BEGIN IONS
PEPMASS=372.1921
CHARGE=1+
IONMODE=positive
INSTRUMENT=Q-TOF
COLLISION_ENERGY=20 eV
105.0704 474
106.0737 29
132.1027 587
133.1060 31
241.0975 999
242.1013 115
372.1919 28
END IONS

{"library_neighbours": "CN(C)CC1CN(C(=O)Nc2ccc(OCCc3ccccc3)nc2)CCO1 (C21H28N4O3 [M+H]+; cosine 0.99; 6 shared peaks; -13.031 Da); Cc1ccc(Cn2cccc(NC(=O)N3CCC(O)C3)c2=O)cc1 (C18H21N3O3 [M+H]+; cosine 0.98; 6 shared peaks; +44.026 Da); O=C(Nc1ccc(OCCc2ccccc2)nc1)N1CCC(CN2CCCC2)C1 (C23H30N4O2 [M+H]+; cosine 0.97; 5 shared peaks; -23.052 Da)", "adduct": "[M+H]+", "neutral_mass": "371.1845", "formula": "C20H25N3O4", "fragments": "241.0975 C14H13N2O2+; 132.1027 C6H14NO2+; 105.0704 C8H9+", "groups": "alcohol, urea, benzene ring, pyridine, morpholine", "smiles": "C1C(CO)OC(C)CN1C(=O)Nc1cccn(Cc2ccc(C)cc2)c1=O"}
